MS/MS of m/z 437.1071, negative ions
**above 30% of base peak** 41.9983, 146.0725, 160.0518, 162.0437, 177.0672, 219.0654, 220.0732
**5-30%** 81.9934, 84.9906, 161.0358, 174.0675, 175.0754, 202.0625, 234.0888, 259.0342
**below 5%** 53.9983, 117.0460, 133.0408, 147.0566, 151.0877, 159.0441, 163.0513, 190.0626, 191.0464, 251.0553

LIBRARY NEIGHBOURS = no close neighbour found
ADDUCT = [M-H]-
NEUTRAL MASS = 438.1151
FORMULA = C19H17F3N4O5
GROUPS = amide, methoxy, benzene ring, pyridine, pyrimidine, trifluoromethyl
SMILES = C(=O)(Cn1c(=O)c2c(OC)c(C)cnc2n(C)c1=O)Nc1ccc(OC(F)(F)F)cc1
INSTRUMENT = Orbitrap ID-X
COLLISION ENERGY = NCE 60%
